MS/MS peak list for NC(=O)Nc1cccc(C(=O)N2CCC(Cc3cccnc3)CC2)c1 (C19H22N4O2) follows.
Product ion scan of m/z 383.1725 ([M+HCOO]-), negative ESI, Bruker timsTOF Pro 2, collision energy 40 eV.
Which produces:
small (up to 5%): m/z 92.050 [C6H6N-]; 144.082 [C10H10N-]; 147.056 [C8H7N2O-]
medium (5 to 30%): m/z 135.056 [C7H7N2O-]; 292.146 [C18H18N3O-]
large (over 30%): m/z 146.097 [C10H12N-]; 294.163 [C18H20N3O-]
Ion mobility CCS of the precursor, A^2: 193.2
